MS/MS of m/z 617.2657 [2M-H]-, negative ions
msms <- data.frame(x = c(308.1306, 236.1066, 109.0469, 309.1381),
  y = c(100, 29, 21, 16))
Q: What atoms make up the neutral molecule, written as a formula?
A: C16H20FNO4
Q: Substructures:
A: carboxylic acid, amide, benzene ring, aryl fluoride
Q: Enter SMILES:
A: c1(F)ccc(C)cc1C(=O)N(CCC(=O)O)CC1CCCO1
Q: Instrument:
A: Bruker timsTOF Pro 2
Q: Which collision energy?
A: stepped 20/40/60 eV
Q: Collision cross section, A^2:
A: 247.9
